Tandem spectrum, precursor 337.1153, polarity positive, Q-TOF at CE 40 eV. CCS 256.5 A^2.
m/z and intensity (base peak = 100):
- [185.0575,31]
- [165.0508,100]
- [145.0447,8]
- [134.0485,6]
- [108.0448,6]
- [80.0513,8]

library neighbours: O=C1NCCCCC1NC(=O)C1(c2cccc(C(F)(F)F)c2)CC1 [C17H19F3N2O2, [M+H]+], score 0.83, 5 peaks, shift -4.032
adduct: [M+H]+
candidate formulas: C17H15F3N2O2 (-1.6 ppm), C18H19F2O2P (-3.1 ppm), C19H16N2O4 (-8.9 ppm); 80 CHNOPSFCl formulas within 10 ppm
formula: C17H15F3N2O2
fragments: 185.0575 C10H8F3+, 165.0508 C10H7F2+, 145.0447 C10H6F+
smiles: O=C(NC1(C(F)(F)F)CCc2ccccc21)c1cc(C2CC2)no1
name: 3-cyclopropyl-N-[1-(trifluoromethyl)-2,3-dihydro-1H-inden-1-yl]-1,2-oxazole-5-carboxamide
